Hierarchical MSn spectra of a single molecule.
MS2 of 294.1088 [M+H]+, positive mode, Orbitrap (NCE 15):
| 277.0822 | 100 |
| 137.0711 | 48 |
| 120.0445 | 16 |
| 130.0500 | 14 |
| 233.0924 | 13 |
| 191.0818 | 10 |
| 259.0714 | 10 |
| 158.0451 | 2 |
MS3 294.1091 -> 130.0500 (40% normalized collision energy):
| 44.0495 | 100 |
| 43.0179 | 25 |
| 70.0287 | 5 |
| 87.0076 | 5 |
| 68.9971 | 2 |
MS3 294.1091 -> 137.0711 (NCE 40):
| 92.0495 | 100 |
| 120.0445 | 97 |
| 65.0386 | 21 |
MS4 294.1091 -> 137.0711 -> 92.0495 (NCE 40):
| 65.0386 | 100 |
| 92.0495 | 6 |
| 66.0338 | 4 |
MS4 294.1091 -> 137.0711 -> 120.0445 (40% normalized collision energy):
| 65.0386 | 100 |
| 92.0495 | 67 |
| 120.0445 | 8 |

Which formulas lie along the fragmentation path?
C13H16N3O5+ -(C8H8N2O2)-> C5H8NO3+
C13H16N3O5+ -(C6H7NO4)-> C7H9N2O+ -(CH3NO)-> C6H6N+
C13H16N3O5+ -(C6H7NO4)-> C7H9N2O+ -(H3N)-> C7H6NO+
{"formula": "C13H15N3O5", "class": "Benzenoids / Benzene and substituted derivatives", "name": "3-[[1-(2-carbamoylanilino)-1-oxopropan-2-yl]amino]-3-oxopropanoic acid", "smiles": "CC(NC(=O)CC(=O)O)C(=O)Nc1ccccc1C(N)=O", "reported_from": "Penicillium chrysogenum"}
